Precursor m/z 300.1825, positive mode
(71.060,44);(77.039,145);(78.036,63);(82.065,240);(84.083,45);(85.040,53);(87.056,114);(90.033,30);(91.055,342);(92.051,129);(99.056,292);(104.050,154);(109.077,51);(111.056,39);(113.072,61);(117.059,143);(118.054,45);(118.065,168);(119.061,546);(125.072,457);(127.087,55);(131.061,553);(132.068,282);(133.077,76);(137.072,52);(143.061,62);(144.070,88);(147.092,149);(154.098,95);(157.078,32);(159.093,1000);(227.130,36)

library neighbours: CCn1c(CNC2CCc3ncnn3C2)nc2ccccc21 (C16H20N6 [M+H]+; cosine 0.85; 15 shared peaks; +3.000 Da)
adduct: [M+H]+
formula: C16H21N5O
precursor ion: C16H22N5O+
fragments: 159.093 C10H11N2+; 147.092 C9H11N2+; 132.068 C8H8N2+; 131.061 C8H7N2+; 125.072 C6H9N2O+; 119.061 C7H7N2+; 99.056 C4H7N2O+; 82.065 C5H8N+
rdbe: 9
groups: tertiary amine, urea, benzene ring, imidazole
smiles: CCn1c(CN2CC(N3CCNC3=O)C2)nc2ccccc21
instrument: Bruker timsTOF Pro 2
collision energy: 60 eV
ccs: 168.6
